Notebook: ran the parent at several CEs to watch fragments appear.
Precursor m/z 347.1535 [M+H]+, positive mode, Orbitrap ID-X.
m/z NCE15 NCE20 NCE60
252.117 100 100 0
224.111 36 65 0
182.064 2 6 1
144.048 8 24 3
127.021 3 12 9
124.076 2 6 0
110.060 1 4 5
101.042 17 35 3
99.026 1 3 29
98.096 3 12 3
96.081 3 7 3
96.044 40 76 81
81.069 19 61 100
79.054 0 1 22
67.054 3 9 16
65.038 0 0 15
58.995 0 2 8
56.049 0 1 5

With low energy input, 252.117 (C12H18N3OS+) is the prominent product ion; with high energy input, 81.069 (C6H9+) is.
Exercise: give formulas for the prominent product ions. 252.117 C12H18N3OS+, 98.096 C6H12N+, 96.044 C5H6NO+, 81.069 C6H9+, 79.054 C6H7+, 67.054 C5H7+, 65.038 C5H5+. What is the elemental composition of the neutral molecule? C17H22N4O2S. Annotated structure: c1cccc(OC2CCC(NC(=O)c3snnc3CCC)CC2)n1.
